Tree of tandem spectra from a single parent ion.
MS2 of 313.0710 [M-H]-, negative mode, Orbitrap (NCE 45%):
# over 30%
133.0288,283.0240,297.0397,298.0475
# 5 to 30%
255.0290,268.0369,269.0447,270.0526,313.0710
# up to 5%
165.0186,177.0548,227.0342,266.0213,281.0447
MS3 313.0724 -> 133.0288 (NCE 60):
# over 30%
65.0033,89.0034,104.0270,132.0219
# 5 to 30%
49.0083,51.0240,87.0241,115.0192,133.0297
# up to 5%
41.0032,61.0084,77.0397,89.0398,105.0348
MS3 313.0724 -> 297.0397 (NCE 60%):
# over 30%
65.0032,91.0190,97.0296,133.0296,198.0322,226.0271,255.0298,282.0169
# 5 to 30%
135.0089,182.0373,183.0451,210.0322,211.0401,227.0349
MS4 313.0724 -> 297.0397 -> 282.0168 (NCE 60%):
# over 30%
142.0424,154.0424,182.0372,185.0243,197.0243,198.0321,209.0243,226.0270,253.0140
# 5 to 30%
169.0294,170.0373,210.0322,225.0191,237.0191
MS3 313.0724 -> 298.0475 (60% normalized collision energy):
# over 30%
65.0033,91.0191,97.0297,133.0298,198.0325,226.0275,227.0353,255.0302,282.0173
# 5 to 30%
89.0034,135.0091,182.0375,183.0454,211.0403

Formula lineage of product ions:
C17H13O6- -(CH4)-> C16H9O6- -(CH3)-> C15H6O6-
C17H13O6- -(CH3)-> C16H10O6-
Formula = C17H14O6
Smiles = COc1cc(OC)c2c(=O)cc(-c3ccc(O)c(O)c3)oc2c1
Name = 5,7-Dimethoxyluteolin
